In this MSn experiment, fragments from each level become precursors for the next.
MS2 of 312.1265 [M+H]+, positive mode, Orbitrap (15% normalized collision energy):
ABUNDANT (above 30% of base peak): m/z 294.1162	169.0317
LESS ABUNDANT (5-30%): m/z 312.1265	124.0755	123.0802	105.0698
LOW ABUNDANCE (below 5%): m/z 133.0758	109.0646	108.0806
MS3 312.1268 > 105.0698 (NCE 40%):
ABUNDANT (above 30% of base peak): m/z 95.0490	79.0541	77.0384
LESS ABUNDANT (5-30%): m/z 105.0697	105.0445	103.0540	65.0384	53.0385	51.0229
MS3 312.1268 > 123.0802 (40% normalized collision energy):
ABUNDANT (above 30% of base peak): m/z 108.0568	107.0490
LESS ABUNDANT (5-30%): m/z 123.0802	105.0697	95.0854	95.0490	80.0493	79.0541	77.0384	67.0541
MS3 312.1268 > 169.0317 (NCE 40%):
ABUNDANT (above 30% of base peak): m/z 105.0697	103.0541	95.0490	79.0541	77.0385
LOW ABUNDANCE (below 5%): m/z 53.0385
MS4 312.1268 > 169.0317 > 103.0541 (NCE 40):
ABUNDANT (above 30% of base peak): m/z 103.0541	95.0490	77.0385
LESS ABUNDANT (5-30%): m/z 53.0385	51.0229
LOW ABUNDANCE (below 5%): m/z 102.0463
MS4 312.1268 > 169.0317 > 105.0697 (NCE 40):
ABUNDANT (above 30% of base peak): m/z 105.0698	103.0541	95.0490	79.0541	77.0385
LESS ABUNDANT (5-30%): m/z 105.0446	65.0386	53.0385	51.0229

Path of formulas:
C15H22NO4S+ -(C7H13NO4S)-> C8H9+
C15H22NO4S+ -(C7H13NO2)-> C8H9O2S+ -(H2O2S)-> C8H7+
C15H22NO4S+ -(C7H13NO2)-> C8H9O2S+ -(O2S)-> C8H9+
Write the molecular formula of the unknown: C15H21NO4S. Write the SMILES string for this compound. Cc1ccc(C)c(S(=O)(=O)N2CCCC2CCC(=O)O)c1.
